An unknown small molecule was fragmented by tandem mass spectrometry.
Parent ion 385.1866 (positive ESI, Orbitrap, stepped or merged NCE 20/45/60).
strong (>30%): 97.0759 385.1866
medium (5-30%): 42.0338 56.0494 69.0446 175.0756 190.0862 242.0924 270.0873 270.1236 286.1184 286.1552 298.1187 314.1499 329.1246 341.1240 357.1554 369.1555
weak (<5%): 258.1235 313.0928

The [M+H]+ assignment implies a neutral mass of 385.1866 - 1.0073 = 384.1793 Da.
Within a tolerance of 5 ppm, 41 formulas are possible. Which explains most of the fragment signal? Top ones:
C10H22F2N10O4 -0.1 ppm, 94%
C20H24N4O4 -1.1 ppm, 100%
C11H26FN8O4P -1.4 ppm, 100%
C13H24N10O2S -2.9 ppm, 95%
Candidate C20H24N4O4 preferred (-1.1 ppm, RDBE 11); candidates such as C11H26FN8O4P achieve the same coverage only with more heteroatom kinds.
Peak-by-peak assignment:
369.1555 C19H21N4O4+, loss of CH4
357.1554 C18H21N4O4+, loss of ethylene (C2H4)
341.1240 C17H17N4O4+, loss of C3H8
329.1246 C16H17N4O4+, loss of C4H8
Annotation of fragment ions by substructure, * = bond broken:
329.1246 *n1c(=O)c2c(nc(C=Cc3ccc(OC)c(OC)c3)n2C)n(*)c1=O
To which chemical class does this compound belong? Purines and purine derivatives
The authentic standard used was Istradefylline, C20H24N4O4, SMILES CCn1c(=O)c2c(nc(C=Cc3ccc(OC)c(OC)c3)n2C)n(CC)c1=O.
